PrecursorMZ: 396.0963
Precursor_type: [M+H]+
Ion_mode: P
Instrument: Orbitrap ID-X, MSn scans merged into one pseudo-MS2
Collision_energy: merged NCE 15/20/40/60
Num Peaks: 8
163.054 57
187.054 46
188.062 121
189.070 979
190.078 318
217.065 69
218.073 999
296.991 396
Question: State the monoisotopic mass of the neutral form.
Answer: 395.0885
Question: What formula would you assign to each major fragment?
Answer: 296.991 C16H10BrO+, 218.073 C16H10O+, 217.065 C16H9O+, 190.078 C15H10+, 189.070 C15H9+, 188.062 C15H8+, 187.054 C15H7+
Question: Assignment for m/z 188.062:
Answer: C15H8+
Question: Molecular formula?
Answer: C22H22BrNO
Question: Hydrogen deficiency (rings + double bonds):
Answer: 12
Question: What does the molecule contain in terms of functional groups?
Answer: ketone, secondary amine, benzene ring, aryl bromide
Question: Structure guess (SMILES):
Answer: O=C1C(=Cc2ccccc2)C(NC2CCCCC2)c2cc(Br)ccc21
